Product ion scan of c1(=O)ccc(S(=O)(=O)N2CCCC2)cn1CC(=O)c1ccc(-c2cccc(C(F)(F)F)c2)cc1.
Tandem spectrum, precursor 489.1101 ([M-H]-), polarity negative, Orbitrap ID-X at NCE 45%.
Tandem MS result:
63.9621:31 64.9699:100 81.0217:4 134.0278:89 214.0538:5 326.0783:2 327.0858:3 354.0728:8 355.0809:17 489.1082:7
